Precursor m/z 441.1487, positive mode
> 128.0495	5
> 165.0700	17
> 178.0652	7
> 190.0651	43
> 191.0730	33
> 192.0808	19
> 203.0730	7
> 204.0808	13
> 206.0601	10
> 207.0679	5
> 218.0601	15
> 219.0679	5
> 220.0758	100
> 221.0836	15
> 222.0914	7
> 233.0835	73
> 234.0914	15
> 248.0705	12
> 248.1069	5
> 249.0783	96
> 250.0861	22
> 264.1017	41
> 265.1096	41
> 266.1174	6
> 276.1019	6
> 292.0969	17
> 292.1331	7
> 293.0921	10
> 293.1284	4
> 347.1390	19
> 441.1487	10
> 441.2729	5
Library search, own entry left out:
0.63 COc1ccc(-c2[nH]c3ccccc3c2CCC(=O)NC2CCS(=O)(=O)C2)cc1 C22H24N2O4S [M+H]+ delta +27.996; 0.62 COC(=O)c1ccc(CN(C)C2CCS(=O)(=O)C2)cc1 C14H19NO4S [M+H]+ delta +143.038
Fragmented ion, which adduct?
[M+H]+
Determine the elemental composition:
C23H24N2O5S
What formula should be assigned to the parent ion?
C23H25N2O5S+
Assigned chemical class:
Quinolines and derivatives / Phenylquinolines
Tentative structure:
COc1ccc(-c2cc(C(=O)NC(CCSC)C(=O)O)c3ccccc3n2)cc1OC
Instrument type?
Orbitrap ID-X, MSn scans merged into one pseudo-MS2
Collision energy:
merged NCE 20/40/45/60
